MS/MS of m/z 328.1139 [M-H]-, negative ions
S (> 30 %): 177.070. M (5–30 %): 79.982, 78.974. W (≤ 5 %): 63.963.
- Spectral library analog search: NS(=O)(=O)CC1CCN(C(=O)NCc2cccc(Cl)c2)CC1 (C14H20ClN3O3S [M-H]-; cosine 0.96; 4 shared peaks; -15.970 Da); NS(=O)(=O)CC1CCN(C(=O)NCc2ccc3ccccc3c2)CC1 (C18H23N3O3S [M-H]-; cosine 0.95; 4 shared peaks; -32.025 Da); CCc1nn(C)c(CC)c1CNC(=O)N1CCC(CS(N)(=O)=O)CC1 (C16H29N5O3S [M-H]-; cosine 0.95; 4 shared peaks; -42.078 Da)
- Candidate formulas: C14H20FN3O3S (+0.7 ppm), C9H24ClN7S2 (-3.5 ppm), C12H17F2N7S (-6.8 ppm), C14H17F2N3O4 (+7.5 ppm), C18H20NO3P (+9.4 ppm); 51 CHNOPSFCl formulas within 10 ppm
- What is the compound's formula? C14H20FN3O3S
- SMILES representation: NS(=O)(=O)CC1CCN(C(=O)NCc2cccc(F)c2)CC1
- Instrument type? Bruker timsTOF Pro 2
- Collision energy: 20/40/60 eV combined
- CCS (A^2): 178.7
